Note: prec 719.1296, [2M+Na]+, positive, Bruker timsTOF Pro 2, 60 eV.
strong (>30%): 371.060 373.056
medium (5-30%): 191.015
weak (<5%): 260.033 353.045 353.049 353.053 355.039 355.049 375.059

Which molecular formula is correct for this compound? C17H17ClN2O2S
Identify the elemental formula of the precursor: C34H34Cl2N4NaO4S2+
